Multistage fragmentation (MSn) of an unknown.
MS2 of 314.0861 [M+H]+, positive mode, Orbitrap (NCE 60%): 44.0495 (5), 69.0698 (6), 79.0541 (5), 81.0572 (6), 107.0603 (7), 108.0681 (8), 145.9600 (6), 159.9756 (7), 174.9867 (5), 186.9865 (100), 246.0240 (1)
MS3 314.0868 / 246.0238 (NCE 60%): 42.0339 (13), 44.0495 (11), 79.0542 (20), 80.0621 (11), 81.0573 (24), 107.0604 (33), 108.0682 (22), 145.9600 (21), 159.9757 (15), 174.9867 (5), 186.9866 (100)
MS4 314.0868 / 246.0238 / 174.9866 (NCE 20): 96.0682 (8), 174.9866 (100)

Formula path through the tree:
C13H21BrN3O+, minus C5H8 gives C8H13BrN3O+, minus C3H5NO gives C5H8BrN2+
1. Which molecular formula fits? C13H20BrN3O
2. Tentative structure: Cc1nn(CC(=O)N(C)C2CCCC2)c(C)c1Br
